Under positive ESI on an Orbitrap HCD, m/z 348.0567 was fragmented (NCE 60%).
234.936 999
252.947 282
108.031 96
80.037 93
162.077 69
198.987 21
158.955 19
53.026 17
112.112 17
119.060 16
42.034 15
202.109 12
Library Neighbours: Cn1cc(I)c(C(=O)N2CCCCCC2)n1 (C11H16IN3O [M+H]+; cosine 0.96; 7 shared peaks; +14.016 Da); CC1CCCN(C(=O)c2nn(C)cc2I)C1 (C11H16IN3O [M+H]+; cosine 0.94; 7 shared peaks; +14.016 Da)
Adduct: [M+H]+
Formula: C12H18IN3O
Smiles: CC1CC(C)CN(C(=O)c2nn(C)cc2I)C1
Name: 1-[(4-iodo-1-methyl-1H-pyrazol-3-yl)carbonyl]-3,5-dimethylpiperidine
